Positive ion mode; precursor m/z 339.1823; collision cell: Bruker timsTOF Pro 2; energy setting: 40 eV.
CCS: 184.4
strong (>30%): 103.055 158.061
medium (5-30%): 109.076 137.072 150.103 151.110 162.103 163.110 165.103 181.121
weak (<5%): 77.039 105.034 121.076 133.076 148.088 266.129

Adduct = [M+H]+
Formula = C19H22N4O2
Smiles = Cc1nn(C)cc1C1OCCC1NCc1ncc(-c2ccccc2)o1
